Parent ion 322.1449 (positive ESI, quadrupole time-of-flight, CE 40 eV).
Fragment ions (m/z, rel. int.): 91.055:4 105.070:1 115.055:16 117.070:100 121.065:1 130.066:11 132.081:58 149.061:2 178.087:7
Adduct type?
[M+H]+
Formula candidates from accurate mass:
C17H20FNO4 (0.0 ppm), C12H21ClFN5O2 (+2.6 ppm), C20H19NO3 (+3.5 ppm), C14H20N5O2P (+6.7 ppm), C11H22F3NO6 (-7.2 ppm); 37 CHNOPSFCl formulas within 10 ppm
MolecularFormula:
C20H19NO3
What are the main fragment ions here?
132.081 C9H10N+, 117.070 C9H9+, 115.055 C9H7+
Determine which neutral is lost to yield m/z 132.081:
C11H10O3
Structure, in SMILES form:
O=C(O)C1CN(C(=O)C2Cc3ccccc3C2)Cc2ccccc21
